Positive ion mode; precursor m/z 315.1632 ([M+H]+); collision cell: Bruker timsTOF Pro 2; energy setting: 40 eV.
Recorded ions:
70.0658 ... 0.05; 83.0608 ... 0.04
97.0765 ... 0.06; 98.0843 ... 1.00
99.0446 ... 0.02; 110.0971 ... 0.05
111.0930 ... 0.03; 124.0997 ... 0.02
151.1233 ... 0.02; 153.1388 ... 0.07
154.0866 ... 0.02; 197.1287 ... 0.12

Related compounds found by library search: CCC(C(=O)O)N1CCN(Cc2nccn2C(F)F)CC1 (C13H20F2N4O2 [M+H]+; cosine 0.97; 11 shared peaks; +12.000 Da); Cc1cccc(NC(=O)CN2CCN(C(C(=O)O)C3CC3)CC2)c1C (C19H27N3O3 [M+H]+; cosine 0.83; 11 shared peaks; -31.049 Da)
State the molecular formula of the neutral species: C14H20F2N4O2
Assigned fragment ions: 197.1287 C10H17N2O2+, 153.1388 C9H17N2+, 110.0971 C7H12N+, 98.0843 C5H10N2+, 97.0765 C5H9N2+, 83.0608 C4H7N2+, 70.0658 C4H8N+
What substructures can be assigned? carboxylic acid, tertiary amine, piperazine, imidazole
Deduced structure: O=C(O)C(C1CC1)N1CCN(Cc2nccn2C(F)F)CC1
